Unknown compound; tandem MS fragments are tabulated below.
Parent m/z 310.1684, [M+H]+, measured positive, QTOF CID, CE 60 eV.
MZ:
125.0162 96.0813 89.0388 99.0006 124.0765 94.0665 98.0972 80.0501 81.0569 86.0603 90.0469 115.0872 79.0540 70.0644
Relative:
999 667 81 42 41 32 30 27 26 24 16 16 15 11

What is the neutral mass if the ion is [M+H]+? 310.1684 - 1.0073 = 309.1611 Da.
Taking C16H24ClN3O from the 23 candidates at 10 ppm (+1.1 ppm error, RDBE 6).
Annotated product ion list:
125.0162 C7H6Cl+, loss of C9H19N3O; chlorobenzyl
124.0765 C7H10NO+, loss of C9H15ClN2
98.0972 C6H12N+, loss of C10H13ClN2O
96.0813 C6H10N+, loss of C10H15ClN2O
94.0665 C6H8N+, loss of C10H17ClN2O
89.0388 C7H5+, loss of C9H20ClN3O
Formula C16H24ClN3O - structure CN(C)C(=O)CN1CCC(NCc2ccccc2Cl)CC1.
